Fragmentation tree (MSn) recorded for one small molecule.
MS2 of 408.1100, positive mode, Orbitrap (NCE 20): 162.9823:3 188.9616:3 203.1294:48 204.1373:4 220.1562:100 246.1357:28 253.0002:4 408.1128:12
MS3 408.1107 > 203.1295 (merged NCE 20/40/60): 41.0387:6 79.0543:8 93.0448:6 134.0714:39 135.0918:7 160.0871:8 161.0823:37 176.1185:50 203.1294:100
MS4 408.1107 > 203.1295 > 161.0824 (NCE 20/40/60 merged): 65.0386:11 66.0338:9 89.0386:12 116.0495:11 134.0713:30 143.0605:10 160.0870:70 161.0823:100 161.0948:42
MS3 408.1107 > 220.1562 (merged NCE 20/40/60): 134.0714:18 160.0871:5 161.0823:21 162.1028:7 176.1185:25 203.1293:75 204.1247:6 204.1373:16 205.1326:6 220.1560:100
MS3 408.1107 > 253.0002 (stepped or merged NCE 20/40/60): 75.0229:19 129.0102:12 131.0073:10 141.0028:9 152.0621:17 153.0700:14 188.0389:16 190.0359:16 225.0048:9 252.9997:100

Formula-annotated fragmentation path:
C17H20Cl2N7O+ -(C6H5Cl2N3O)-> C11H15N4+ -(C3H6)-> C8H9N4+
C17H20Cl2N7O+ -(C6H2Cl2N2O)-> C11H18N5+
Question: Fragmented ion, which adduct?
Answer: [M+H]+
Question: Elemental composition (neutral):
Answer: C17H19Cl2N7O
Question: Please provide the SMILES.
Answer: Cc1nn(C)c2nc(NNC(=O)Nc3cc(Cl)nc(Cl)c3)cc(C(C)C)c12
